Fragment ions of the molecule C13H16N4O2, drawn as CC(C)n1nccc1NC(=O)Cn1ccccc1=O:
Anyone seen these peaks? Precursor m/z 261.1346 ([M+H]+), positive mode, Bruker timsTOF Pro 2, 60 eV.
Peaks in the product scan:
78.0345 = 0.22 C5H4N+, 80.0501 = 1.00 C5H6N+, 84.0562 = 0.14 C3H6N3+, 108.0450 = 0.13 C6H6NO+, 136.0398 = 0.02 C7H6NO2+.
